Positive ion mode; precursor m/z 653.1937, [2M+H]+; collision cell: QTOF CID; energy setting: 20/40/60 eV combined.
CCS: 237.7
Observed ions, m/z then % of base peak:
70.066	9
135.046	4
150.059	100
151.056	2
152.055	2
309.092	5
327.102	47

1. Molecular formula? C14H18N2O5S
2. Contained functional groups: carboxylic acid, sulfone, urea, benzene ring
3. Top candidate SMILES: CN(C(=O)NCc1cccc(C(=O)O)c1)C1CCS(=O)(=O)C1
